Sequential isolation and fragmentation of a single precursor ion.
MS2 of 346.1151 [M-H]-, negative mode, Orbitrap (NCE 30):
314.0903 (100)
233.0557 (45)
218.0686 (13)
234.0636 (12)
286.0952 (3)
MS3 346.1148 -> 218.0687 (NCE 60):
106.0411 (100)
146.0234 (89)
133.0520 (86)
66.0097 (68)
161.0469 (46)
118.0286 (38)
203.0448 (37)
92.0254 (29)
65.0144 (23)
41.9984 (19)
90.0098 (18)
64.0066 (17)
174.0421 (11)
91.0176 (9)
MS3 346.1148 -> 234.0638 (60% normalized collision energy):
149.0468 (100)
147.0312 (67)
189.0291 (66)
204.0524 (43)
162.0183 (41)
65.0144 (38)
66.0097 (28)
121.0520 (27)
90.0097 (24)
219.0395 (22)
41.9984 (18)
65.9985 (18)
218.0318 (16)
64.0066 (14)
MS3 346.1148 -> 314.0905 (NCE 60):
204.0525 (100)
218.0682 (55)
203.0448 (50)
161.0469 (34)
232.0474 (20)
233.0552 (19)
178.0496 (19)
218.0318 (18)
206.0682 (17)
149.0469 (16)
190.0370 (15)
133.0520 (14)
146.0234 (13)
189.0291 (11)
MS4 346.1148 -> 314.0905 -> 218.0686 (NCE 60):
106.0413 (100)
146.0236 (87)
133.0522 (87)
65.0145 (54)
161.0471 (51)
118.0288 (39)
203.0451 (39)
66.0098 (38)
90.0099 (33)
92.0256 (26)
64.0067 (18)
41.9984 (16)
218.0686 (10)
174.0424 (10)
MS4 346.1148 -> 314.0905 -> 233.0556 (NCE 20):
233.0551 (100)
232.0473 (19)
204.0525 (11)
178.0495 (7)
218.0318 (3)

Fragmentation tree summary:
C15H16N5O5- -(C6H8O3)-> C9H8N5O2-
C15H16N5O5- -(C6H8O2)-> C9H8N5O3-
C15H16N5O5- -(CH4O)-> C14H12N5O4- -(C5H4O2)-> C9H8N5O2-
Q: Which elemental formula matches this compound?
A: C15H17N5O5
Q: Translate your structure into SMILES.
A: COC(=O)Cn1c(NCc2ccco2)nc2c1c(=O)n(C)c(=O)n2C
